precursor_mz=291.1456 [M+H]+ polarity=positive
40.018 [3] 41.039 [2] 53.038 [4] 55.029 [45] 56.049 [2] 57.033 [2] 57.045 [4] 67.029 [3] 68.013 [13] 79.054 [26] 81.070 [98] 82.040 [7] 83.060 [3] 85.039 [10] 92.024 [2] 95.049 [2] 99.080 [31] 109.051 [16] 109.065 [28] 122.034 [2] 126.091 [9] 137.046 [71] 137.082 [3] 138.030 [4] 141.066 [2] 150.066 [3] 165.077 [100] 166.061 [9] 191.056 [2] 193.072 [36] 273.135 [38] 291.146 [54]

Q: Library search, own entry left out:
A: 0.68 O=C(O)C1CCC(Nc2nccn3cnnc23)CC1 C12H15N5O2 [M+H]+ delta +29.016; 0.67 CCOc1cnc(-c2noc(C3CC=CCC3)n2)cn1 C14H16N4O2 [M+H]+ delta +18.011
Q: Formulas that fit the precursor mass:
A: C14H18N4O3 (+1.5 ppm), C12H20F2N4S (+2.2 ppm), C11H19FN4O4 (-2.4 ppm), C10H22F3N2O2P (+4.2 ppm), C9H19ClN8O (+4.4 ppm); 10 CHNOPSFCl formulas within 5 ppm
Q: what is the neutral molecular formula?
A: C14H18N4O3
Q: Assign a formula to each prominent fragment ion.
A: 273.135 C14H17N4O2+, 165.077 C7H9N4O+, 137.046 C5H5N4O+, 81.070 C6H9+, 55.029 C2H3N2+
Q: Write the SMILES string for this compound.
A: CCOc1cnc(-c2noc(C3(O)CCCCC3)n2)cn1
Q: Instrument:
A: Orbitrap ID-X, MSn scans merged into one pseudo-MS2
Q: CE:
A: stepped or merged NCE 15/20/30/40/60
